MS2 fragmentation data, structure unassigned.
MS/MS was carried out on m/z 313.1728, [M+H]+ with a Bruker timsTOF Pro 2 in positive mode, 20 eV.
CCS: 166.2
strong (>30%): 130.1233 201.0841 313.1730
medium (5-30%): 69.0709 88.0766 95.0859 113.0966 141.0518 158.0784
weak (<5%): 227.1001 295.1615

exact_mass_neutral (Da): 312.1649
Annotate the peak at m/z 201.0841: C9H11F2N2O+
Formula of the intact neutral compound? C16H22F2N2O2
RDB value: 6
In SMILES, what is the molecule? CC1CC(NC(=O)NCCc2ccc(F)c(F)c2)CC(C)O1
